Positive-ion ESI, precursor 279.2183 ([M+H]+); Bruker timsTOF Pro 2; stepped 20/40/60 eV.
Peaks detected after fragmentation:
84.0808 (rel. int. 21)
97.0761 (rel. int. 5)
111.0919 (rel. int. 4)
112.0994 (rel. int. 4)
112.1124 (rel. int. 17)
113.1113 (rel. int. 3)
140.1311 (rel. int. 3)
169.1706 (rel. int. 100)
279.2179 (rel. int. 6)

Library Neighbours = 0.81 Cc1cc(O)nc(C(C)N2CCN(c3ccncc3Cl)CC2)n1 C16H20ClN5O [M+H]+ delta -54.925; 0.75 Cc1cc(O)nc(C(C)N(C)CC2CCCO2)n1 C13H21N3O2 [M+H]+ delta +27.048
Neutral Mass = 278.2107
Formula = C15H26N4O
Fragments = 169.1706 C10H21N2+, 112.1124 C7H14N+, 112.0994 C6H12N2+, 111.0919 C6H11N2+, 97.0761 C5H9N2+, 84.0808 C5H10N+
Smiles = o1nc(C2CC2)nc1C(C)N1CCN(CC(C)C)CC1
